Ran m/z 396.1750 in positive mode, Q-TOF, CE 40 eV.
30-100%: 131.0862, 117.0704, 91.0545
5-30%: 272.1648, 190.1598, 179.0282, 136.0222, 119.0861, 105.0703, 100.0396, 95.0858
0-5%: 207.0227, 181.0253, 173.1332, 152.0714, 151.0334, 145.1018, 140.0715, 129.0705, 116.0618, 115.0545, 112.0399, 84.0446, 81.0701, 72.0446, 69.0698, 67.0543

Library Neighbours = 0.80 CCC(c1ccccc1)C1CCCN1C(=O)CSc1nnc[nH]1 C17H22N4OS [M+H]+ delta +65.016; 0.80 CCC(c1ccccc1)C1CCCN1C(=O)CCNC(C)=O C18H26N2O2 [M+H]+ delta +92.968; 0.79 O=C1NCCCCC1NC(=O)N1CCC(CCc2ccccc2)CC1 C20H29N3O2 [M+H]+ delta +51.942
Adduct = [M+H]+
Candidate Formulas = C22H25N3O2S (+2.5 ppm), C16H28Cl2FN5O (+5.6 ppm), C14H24ClF2N7O2 (+7.4 ppm); 98 CHNOPSFCl formulas within 10 ppm
Formula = C22H25N3O2S
Diagnostic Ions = 91.0545 = benzyl/tropylium
Smiles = CCC(c1ccccc1)C1CCCN1C(=O)CCc1nc(-c2cccs2)no1
